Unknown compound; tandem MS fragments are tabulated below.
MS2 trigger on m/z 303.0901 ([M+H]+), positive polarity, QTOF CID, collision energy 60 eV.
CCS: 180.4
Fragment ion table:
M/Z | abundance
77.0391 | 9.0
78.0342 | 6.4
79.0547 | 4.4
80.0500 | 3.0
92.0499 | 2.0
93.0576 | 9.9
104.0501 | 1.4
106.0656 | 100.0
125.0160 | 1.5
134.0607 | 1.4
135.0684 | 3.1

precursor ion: C16H16ClN2O2+
formula: C16H15ClN2O2
smiles: O=C(CCc1ccncc1)Nc1cc(Cl)cc2c1OCC2
